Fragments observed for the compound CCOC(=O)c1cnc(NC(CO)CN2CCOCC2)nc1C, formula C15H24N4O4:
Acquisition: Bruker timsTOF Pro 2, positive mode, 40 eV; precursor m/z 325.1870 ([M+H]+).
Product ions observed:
100.076(22) = C5H10NO+;
126.092(3) = C7H12NO+;
144.102(3) = C7H14NO2+;
154.062(4) = C6H8N3O2+;
164.082(4) = C8H10N3O+;
166.062(15) = C7H8N3O2+;
174.067(3) = C9H8N3O+;
178.061(2) = C8H8N3O2+;
180.077(3) = C8H10N3O2+;
192.077(22) = C9H10N3O2+;
194.093(10) = C9H12N3O2+;
210.088(100) = C9H12N3O3+;
238.119(12) = C11H16N3O3+
Collision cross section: 180.5
